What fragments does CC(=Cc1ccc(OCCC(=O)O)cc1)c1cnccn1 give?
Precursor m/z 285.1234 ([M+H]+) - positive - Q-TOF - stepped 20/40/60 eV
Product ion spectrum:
mz,intensity
119.0602,35
168.0714,30
169.0759,24
182.0837,13
183.0920,28
195.0919,35
197.0717,16
211.0868,50
213.1021,12
225.1026,25
267.1133,100
285.1238,78
